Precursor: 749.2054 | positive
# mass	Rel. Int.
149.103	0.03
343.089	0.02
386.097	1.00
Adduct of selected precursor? [2M+Na]+. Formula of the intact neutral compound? C17H21N3O2S2. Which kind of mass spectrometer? Bruker timsTOF Pro 2. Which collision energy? 40 eV. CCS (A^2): 270.5.
